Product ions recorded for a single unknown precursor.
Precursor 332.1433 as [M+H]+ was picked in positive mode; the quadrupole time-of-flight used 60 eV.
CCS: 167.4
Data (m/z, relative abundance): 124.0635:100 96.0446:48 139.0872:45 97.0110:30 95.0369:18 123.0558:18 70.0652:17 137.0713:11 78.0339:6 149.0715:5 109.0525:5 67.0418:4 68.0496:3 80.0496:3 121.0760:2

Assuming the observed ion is [M+H]+, M is 332.1433 - 1.0073 = 331.1360 Da.
Formula: C17H21N3O2S, +1.7 ppm, RDBE 9 (one of 53 candidates at 10 ppm).
Main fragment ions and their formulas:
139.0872 C7H11N2O+, loss of C10H11NOS
124.0635 C6H8N2O+, loss of C11H14NOS
123.0558 C6H7N2O+, loss of C11H15NOS
97.0110 C5H5S+, loss of C12H17N3O2
96.0446 C5H6NO+, loss of C12H16N2OS
95.0369 C5H5NO+, loss of C12H17N2OS
70.0652 C4H8N+, loss of C13H14N2O2S; pyrrolinium (proline/pyrrolidine immonium)
Fragment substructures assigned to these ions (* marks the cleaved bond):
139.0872 *Oc1cccnc1N(C)C
97.0110 *Cc1cccs1
96.0446 *C(=O)N1CCC(*)C1
70.0652 *C1CCN(*)C1
The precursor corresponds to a C17H21N3O2S species with structure CN(C)c1ncccc1OC1CCN(C(=O)Cc2cccs2)C1.
